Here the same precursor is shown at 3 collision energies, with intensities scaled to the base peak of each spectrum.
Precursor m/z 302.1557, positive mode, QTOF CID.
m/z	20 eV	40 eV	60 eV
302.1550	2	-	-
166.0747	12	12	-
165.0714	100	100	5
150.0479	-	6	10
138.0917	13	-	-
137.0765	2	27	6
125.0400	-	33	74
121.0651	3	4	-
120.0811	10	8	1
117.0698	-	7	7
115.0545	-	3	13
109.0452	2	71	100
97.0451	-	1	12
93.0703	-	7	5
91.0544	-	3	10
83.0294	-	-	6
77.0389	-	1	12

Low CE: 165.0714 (C10H10FO+) most intense. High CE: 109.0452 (C7H6F+) most intense.
Adduct: [M+H]+
Fragments: 165.0714 C10H10FO+, 138.0917 C8H12NO+, 137.0765 C9H10F+, 125.0400 C7H6FO+, 115.0545 C9H7+, 109.0452 C7H6F+, 97.0451 C6H6F+, 91.0544 C7H7+
Formula: C18H20FNO2
Smiles: OCc1ccccc1CNC1CCCOc2cc(F)ccc21
Name: (2-{[(8-fluoro-2,3,4,5-tetrahydro-1-benzoxepin-5-yl)amino]methyl}phenyl)methanol
